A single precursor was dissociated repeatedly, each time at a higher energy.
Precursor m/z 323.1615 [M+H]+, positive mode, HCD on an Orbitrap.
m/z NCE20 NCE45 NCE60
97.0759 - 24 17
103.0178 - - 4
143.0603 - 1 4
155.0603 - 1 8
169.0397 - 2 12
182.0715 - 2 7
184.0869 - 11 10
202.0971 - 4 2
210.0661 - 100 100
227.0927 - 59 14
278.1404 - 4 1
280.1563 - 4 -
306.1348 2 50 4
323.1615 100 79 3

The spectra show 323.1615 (C17H19N6O+) as the strongest signal at low energy, with 210.0661 (C12H8N3O+) taking its place at high energy.
formula	C17H18N6O
smiles	n1c(C)cc(C)n1-c1nc(C)cc(Nc2ccc(C(N)=O)cc2)n1
